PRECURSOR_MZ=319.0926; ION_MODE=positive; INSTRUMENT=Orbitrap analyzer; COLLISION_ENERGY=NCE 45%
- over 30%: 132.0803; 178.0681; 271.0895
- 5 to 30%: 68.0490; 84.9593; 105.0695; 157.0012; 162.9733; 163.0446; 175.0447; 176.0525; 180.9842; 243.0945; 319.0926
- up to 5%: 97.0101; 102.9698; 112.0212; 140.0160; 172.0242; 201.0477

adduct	[M+H]+
precursor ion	C16H19N2OS2+
neutral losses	CH4S (methanethiol) to 271.0895
formula	C16H18N2OS2
smiles	c12nc(SC)n(-c3cc(C)cc(C)c3)c(=O)c1SC(C)C2
